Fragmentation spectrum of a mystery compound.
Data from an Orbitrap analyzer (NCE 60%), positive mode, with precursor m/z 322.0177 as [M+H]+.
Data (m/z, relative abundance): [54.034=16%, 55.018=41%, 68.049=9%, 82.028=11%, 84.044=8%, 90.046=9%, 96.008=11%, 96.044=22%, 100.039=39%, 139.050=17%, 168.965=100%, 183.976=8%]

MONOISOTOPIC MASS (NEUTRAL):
321.0113
Precursor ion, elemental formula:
C13H13BrN3O2+
What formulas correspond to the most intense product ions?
168.965 C7H6Br+, 139.050 C6H7N2O2+, 90.046 C7H6+
Assign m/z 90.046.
C7H6+
Loss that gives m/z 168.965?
C6H7N3O2
Formula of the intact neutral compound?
C13H12BrN3O2
Degrees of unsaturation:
9
Identify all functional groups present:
amide, methoxy, benzene ring, pyrimidine, aryl bromide
Q: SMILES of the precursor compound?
COc1ncc(C(=O)NCc2cccc(Br)c2)cn1
State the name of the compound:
N-[(3-BROMOPHENYL)METHYL]-2-METHOXYPYRIMIDINE-5-CARBOXAMIDE
